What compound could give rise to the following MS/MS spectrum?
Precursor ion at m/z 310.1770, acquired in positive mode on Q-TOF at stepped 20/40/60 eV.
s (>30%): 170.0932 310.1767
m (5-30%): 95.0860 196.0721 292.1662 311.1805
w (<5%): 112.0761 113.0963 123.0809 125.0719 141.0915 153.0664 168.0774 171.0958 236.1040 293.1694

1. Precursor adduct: [M+H]+
2. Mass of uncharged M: 309.1689
3. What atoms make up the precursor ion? C15H24N3O4+
4. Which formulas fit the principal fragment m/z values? 292.1662 C15H22N3O3+; 196.0721 C8H10N3O3+; 170.0932 C7H12N3O2+; 141.0915 C8H13O2+; 95.0860 C7H11+
5. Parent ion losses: H2O (water) to 292.1662
6. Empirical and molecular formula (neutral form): C15H23N3O4
7. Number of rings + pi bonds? 6
8. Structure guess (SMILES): CC(C)C1OCCC1C(=O)N1CCC(c2n[nH]c(=O)o2)CC1
